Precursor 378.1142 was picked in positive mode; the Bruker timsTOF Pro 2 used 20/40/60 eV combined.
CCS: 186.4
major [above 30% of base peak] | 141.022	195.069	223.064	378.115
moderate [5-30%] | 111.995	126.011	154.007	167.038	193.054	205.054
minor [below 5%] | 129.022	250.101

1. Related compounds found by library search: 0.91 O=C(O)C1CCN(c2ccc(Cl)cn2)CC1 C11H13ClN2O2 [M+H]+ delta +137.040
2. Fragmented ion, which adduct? [M+H]+
3. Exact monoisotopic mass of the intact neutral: 377.1062
4. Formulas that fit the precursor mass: C15H13F6N5 (-1.6 ppm), C19H21Cl2N3O (+2.0 ppm), C9H19Cl2F2N9O (+3.1 ppm); 121 CHNOPSFCl formulas within 10 ppm
5. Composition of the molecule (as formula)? C19H21Cl2N3O
6. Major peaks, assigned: 205.054 C11H10ClN2+; 195.069 C10H12ClN2+; 167.038 C8H8ClN2+; 154.007 C7H5ClNO+; 141.022 C6H6ClN2+; 129.022 C5H6ClN2+; 126.011 C6H5ClN+; 111.995 C5H3ClN+
7. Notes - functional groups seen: amide, benzene ring, pyridine, piperidine, aryl chloride
8. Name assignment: N-(2-chlorophenyl)-1-(5-chloropyridin-2-yl)-N-ethylpiperidine-4-carboxamide
9. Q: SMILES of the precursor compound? CCN(C(=O)C1CCN(c2ccc(Cl)cn2)CC1)c1ccccc1Cl
